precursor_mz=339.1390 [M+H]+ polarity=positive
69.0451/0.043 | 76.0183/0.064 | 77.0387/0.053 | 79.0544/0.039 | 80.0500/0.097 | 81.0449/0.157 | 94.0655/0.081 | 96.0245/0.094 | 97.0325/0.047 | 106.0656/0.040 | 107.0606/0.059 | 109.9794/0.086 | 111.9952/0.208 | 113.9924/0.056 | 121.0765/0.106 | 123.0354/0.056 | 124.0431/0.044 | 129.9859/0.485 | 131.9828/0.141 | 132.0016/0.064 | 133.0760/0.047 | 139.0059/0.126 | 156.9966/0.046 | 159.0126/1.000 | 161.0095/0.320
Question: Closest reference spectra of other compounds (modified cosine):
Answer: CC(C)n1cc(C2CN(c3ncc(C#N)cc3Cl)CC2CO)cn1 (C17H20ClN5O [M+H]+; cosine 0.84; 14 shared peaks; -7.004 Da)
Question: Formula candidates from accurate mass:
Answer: C16H20ClFN4O (+2.2 ppm), C16H28ClFS2 (+3.6 ppm), C14H24F2N2OS2 (+5.7 ppm), C9H14F4N10 (-6.4 ppm); 63 CHNOPSFCl formulas within 10 ppm
Question: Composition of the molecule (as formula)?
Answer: C16H20ClFN4O
Question: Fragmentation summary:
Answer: 159.0126 C6H5ClFN2+, 129.9859 C5H2ClFN+, 111.9952 C5H3ClN+
Question: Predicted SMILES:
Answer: CC(C)n1cc(C2CN(c3ncc(Cl)cc3F)CC2CO)cn1
Question: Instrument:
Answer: Bruker timsTOF Pro 2
Question: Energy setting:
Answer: 60 eV
Question: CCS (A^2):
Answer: 184.0
